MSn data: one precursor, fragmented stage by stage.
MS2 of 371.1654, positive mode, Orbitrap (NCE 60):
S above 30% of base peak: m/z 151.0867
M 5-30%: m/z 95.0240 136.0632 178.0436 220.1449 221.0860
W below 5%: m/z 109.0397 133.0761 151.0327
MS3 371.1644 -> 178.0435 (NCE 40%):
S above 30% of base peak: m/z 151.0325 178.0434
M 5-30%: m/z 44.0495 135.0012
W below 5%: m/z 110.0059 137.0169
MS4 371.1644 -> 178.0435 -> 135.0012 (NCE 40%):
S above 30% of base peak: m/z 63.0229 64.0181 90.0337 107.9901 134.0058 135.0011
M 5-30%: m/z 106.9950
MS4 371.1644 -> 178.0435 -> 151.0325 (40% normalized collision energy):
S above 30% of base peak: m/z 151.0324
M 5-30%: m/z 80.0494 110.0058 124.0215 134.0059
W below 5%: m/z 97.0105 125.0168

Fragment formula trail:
C18H23N6OS+ -(C10H15N3O)-> C8H8N3S+ -(C2H5N)-> C6H3N2S+
C18H23N6OS+ -(C10H15N3O)-> C8H8N3S+ -(CHN)-> C7H7N2S+
ADDUCT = [M+H]+
FORMULA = C18H22N6OS
SMILES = CC(C)(C)c1[nH]ncc1C(=O)N1CCN(c2ncnc3sccc23)CC1
